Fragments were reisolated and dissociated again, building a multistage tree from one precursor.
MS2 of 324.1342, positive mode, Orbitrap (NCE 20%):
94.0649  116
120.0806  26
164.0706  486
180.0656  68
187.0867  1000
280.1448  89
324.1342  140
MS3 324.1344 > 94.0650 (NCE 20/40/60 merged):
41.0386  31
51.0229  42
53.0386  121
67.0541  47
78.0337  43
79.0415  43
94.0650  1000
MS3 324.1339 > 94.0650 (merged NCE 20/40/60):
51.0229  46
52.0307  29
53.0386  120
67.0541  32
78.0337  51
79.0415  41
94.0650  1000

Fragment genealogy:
C18H18N3O3+ -(C12H10N2O3)-> C6H8N+
C18H18N3O3+ -(C12H10N2O3)-> C6H8N+
{"adduct": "[M+H]+", "formula": "C18H17N3O3", "smiles": "Cc1ccc(C(=O)OCCn2c(C)nc3ccccc3c2=O)cn1"}
